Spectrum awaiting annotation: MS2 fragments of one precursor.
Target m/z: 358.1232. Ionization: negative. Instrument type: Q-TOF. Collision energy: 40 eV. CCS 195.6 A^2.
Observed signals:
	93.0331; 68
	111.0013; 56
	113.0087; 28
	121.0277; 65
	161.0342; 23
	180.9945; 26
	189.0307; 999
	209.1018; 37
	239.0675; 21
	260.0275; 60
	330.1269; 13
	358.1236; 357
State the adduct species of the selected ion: [M-H]-
Molecular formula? C18H21N3O3S
2D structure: CC1CCN(Cc2csc(NC(=O)c3ccc4c(c3)OCO4)n2)CC1
